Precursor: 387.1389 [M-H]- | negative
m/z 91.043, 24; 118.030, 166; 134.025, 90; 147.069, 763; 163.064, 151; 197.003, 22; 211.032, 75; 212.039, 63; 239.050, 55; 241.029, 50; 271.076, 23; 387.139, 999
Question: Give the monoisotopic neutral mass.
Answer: 388.1457
Question: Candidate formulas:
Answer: C20H24N2O4S (+1.3 ppm), C11H24N4O11 (+5.2 ppm), C17H26Cl2N4O2 (+7.5 ppm), C17H34Cl2OS2 (+8.7 ppm); 126 CHNOPSFCl formulas within 10 ppm
Question: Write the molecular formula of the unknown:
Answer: C20H24N2O4S
Question: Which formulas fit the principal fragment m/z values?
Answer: 239.050 C10H11N2O3S-; 212.039 C9H10NO3S-; 147.069 C9H9NO-; 118.030 C7H4NO-
Question: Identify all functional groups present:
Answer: amide, alcohol, sulfonamide, benzene ring
Question: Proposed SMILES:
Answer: CCC(=O)Nc1ccc(S(=O)(=O)N(CCO)C2CCc3ccccc32)cc1
Question: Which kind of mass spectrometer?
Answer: Bruker timsTOF Pro 2
Question: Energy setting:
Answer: stepped 20/40/60 eV
Question: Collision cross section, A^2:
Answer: 194.2
